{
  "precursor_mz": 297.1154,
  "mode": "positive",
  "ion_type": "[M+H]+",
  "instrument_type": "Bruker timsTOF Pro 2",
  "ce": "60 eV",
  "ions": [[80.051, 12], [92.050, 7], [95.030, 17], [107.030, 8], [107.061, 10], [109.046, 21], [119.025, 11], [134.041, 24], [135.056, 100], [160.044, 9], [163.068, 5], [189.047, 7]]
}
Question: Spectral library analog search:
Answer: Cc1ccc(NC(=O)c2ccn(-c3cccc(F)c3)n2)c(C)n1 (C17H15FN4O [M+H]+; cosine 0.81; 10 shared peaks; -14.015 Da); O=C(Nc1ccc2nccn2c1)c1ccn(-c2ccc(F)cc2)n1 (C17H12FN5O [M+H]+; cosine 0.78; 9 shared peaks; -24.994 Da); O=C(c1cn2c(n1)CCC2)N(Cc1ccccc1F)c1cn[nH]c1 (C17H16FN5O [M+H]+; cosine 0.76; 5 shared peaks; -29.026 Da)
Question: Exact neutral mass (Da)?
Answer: 296.1073
Question: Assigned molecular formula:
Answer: C16H13FN4O
Question: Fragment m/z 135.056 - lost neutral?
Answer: C9H7FN2
Question: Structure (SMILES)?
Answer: Cc1cncc(NC(=O)c2ccn(-c3ccc(F)cc3)n2)c1
Question: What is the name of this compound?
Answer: 1-(4-fluorophenyl)-N-(5-methylpyridin-3-yl)-1H-pyrazole-3-carboxamide
